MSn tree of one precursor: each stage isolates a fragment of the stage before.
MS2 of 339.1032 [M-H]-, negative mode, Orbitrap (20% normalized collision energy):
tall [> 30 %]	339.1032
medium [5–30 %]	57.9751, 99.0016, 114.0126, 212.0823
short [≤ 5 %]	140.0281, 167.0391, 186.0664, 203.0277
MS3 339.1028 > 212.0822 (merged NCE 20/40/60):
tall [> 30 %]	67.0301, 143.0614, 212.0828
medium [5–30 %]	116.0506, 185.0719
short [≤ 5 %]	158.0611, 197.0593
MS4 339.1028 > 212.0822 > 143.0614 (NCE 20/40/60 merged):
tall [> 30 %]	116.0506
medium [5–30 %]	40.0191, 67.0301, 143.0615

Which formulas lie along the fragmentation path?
C16H15N6OS- -(C4H5N3S)-> C12H10N3O- -(C3H3NO)-> C9H7N2-
Formula	C16H16N6OS
Smiles	Cc1nnc(N2CC(NC(=O)c3cccc(-n4cccn4)c3)C2)s1
